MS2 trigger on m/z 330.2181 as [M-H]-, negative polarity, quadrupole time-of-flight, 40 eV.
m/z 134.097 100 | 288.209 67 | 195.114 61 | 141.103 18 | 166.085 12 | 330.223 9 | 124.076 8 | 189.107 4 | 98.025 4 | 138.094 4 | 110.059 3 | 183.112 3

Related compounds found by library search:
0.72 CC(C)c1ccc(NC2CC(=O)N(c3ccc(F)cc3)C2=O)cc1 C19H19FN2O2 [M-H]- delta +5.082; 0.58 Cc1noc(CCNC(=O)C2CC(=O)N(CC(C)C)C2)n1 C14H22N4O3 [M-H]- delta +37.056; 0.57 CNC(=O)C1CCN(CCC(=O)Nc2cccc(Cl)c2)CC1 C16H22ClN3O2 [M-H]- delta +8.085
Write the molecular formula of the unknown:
C19H29N3O2
State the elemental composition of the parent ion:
C19H28N3O2-
What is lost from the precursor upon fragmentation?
C2H2O (ketene) to 288.209
List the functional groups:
amide, pyridine
Inferred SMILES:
C(CC1CCC1)(NC(C)=O)C(=O)NCC(C)(C)c1ncccc1C
Title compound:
(2R)-3-cyclobutyl-2-acetamido-N-[2-methyl-2-(3-methylpyridin-2-yl)propyl]propanamide
